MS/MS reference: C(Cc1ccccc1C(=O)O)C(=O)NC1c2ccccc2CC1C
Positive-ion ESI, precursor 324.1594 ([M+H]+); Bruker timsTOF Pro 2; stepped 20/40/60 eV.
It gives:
strong (>30%): 176.072 131.087
medium (5-30%): 159.045 148.077 131.051 130.067 129.071 116.063 103.055 91.055
weak (<5%): 177.055 115.055
